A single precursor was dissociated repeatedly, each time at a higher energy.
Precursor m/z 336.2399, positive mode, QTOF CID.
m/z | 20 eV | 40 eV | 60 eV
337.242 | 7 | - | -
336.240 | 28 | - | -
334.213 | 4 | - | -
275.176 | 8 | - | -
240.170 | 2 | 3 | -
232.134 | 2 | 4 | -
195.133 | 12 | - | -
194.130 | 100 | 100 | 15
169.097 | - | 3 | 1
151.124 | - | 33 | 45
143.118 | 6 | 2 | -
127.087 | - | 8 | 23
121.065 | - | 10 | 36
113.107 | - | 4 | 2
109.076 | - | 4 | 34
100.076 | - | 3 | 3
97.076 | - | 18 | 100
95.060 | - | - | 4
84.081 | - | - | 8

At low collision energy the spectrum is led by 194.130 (C10H16N3O+); at high energy, 97.076 (C5H9N2+) takes over.
Precursor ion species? [M+H]+
Annotate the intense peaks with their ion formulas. 194.130 C10H16N3O+, 151.124 C9H15N2+, 127.087 C6H11N2O+, 109.076 C6H9N2+, 97.076 C5H9N2+
Formula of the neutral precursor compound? C17H29N5O2
Structure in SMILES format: CC(=O)N1CCCN(C(=O)NCC(C)Cn2nc(C)cc2C)CC1
